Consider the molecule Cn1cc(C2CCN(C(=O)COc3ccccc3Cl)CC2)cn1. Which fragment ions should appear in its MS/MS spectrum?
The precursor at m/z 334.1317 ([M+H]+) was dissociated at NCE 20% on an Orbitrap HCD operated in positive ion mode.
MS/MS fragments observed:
84.081  12 | 109.076  4 | 135.092  3 | 151.087  4 | 164.118  12 | 166.134  20 | 178.134  5 | 192.113  5 | 206.129  4 | 207.137  9 | 252.079  5 | 334.132  100
